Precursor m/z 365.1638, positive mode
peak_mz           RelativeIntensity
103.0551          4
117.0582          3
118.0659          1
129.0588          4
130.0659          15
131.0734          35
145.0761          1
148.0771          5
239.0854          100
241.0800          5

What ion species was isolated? [M+H]+
MolecularFormula: C17H24N4O3S
Assigned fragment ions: 239.0854 C11H15N2O2S+; 131.0734 C9H9N+; 130.0659 C9H8N+
Predicted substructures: aniline nitrogen; sulfonamide; benzene ring
Identify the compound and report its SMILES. CCCCc1noc(CN2CCc3ccc(S(=O)(=O)NCC)cc32)n1
Instrument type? Bruker timsTOF Pro 2
CE: stepped 20/40/60 eV
Collision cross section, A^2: 182.2
